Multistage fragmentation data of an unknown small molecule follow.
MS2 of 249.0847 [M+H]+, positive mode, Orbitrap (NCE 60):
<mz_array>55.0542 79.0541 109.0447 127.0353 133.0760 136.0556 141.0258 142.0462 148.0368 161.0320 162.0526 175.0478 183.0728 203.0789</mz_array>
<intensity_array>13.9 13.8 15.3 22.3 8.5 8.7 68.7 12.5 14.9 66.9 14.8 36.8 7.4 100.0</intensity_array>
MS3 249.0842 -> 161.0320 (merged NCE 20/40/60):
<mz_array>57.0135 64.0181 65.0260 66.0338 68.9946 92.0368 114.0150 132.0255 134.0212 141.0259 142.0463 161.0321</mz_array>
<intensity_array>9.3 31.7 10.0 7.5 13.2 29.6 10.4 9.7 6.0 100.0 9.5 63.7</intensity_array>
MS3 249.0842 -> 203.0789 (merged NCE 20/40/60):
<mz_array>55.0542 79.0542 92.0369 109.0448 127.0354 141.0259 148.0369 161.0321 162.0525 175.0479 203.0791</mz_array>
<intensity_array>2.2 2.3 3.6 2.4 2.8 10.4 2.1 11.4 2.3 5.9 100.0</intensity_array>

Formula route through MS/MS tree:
C10H12F3N2O2+ -(C4H8O2)-> C6H4F3N2+
C10H12F3N2O2+ -(CH2O2)-> C9H10F3N2+
Formula: C10H11F3N2O2
Smiles: C1CCc2c(c(C(F)(F)F)nn2CC(=O)O)C1
